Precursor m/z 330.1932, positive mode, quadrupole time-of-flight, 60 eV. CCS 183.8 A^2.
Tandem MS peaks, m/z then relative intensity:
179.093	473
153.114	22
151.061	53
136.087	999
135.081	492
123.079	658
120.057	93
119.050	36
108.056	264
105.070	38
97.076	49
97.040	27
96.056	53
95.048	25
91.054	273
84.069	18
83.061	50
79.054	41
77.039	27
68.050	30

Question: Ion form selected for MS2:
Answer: [M+H]+
Question: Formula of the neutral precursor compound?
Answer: C17H23N5O2
Question: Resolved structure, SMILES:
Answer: COc1ccc(CNC(=O)NCCc2nnc3n2CCC3)cc1C
